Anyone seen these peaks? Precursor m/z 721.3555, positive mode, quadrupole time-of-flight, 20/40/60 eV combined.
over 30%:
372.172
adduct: [2M+Na]+
formula: C18H27N3O2S
